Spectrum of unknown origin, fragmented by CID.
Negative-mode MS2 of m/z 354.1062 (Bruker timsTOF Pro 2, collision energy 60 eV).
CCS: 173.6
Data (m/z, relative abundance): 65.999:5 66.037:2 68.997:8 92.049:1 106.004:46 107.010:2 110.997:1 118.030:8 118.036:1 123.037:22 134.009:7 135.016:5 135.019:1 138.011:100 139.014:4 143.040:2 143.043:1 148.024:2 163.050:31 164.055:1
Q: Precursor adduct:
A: [M-H]-
Q: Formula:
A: C16H16F3N3O3
Q: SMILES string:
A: CCn1ncc(C(=O)Nc2ccc(CCC(=O)O)cc2)c1C(F)(F)F
